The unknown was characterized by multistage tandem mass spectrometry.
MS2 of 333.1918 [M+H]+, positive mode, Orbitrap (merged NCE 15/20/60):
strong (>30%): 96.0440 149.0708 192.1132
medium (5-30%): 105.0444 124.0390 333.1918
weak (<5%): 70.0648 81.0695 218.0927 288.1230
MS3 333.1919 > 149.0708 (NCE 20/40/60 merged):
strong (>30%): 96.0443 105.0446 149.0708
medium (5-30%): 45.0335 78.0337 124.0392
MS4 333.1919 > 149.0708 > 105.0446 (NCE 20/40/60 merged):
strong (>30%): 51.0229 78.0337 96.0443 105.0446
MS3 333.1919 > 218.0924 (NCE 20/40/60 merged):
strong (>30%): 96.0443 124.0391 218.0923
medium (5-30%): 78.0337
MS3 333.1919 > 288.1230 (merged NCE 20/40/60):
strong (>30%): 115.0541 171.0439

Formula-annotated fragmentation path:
C17H25N4O3+ -(C9H16N2O2)-> C8H9N2O+ -(C2H4O)-> C6H5N2+
C17H25N4O3+ -(C6H13NO)-> C11H12N3O2+
C17H25N4O3+ -(C3H9)-> C14H16N4O3+
Formula	C17H24N4O3
Smiles	O=C(NC1CCC(O)CC1)N1CCN(C(=O)c2ccccn2)CC1
Name	4-(pyridine-2-carbonyl)-N-[(1r,4r)-4-hydroxycyclohexyl]piperazine-1-carboxamide
